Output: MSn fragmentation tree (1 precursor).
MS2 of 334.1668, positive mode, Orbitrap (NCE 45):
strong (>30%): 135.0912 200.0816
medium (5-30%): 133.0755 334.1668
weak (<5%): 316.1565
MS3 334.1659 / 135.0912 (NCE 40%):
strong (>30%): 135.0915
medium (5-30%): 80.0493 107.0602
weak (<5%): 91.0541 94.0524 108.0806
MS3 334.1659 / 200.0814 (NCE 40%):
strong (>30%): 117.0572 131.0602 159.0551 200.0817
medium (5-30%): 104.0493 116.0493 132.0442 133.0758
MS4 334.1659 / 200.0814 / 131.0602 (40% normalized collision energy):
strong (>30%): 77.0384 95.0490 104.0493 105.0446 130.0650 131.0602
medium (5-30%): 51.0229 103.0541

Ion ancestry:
C19H20N5O+, minus C11H9N3O gives C8H11N2+
C19H20N5O+, minus C8H10N2 gives C11H10N3O+, minus C3H3NO gives C8H7N2+
Q: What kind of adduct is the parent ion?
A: [M+H]+
Q: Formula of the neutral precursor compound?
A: C19H19N5O
Q: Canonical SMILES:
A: C1CCc2ncnc(C(=O)Nc3cc(C)nn3-c3ccccc3)c2C1
